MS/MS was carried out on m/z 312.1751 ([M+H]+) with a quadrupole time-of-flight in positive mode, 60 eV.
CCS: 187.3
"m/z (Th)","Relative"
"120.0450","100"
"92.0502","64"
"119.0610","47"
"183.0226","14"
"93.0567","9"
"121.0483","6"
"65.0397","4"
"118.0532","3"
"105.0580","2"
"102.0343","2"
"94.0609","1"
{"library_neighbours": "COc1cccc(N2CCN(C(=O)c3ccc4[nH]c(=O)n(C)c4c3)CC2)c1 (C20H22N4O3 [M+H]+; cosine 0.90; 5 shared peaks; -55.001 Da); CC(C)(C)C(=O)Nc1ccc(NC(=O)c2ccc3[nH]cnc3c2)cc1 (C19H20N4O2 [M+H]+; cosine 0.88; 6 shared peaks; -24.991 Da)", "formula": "C15H25N3O2S", "precursor_ion": "C15H26N3O2S+", "smiles": "O=S(C)(=NC(=O)c1ccc(NCC(C)(C)C)cc1)N(C)C", "name": "N-[(dimethylamino)(methyl)oxo-lambda6-sulfanylidene]-4-[(2,2-dimethylpropyl)amino]benzamide"}
